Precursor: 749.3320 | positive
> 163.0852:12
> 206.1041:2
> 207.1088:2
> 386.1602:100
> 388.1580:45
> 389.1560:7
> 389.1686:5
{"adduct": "[2M+Na]+", "formula": "C19H26ClN3O2", "fragments": "386.1602 C19H26ClN3NaO2+, 163.0852 C7H12N2NaO+", "smiles": "CC(=O)NC1CCCN(C(=O)CN2CCCc3ccc(Cl)c(C)c32)C1", "name": "N-{1-[2-(7-chloro-8-methyl-1,2,3,4-tetrahydroquinolin-1-yl)acetyl]piperidin-3-yl}acetamide", "instrument": "Bruker timsTOF Pro 2", "collision_energy": "60 eV", "ccs": "256.6"}
